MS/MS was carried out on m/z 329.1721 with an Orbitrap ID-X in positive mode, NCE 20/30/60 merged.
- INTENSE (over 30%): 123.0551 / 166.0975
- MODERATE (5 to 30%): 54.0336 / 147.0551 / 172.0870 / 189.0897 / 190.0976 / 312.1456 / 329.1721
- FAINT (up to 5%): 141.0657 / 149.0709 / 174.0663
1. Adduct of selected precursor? [M+H]+
2. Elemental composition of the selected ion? C16H21N6O2+
3. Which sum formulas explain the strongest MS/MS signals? 312.1456 C16H18N5O2+; 166.0975 C8H12N3O+; 123.0551 C6H7N2O+
4. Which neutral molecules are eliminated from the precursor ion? H3N (ammonia) to 312.1456
5. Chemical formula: C16H20N6O2
6. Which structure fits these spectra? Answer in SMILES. n1c(C)cc(C(=O)N2CCN(c3ncccc3C(N)=O)CC2)n1C
